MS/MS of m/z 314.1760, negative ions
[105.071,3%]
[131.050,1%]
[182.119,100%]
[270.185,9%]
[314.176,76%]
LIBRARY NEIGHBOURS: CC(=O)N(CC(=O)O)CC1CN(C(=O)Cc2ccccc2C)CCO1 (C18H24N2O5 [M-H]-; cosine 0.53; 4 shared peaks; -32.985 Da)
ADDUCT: [M-H]-
NEUTRAL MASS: 315.1834
CANDIDATE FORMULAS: C19H25NO3 (-0.5 ppm), C16H26FNO4 (-4.2 ppm), C15H21N7O (+8.0 ppm); 19 CHNOPSFCl formulas within 10 ppm
FORMULA: C19H25NO3
PRECURSOR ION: C19H24NO3-
FRAGMENTS: 270.185 C18H24NO-, 182.119 C10H16NO2-, 105.071 C8H9-
NEUTRAL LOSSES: CO2 (carbon dioxide) to 270.185
SMILES: Cc1cccc(CC(=O)N2CCC(C(=O)O)C3CCCCC32)c1
INSTRUMENT: Bruker timsTOF Pro 2
COLLISION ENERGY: 20/40/60 eV combined
CCS: 189.9
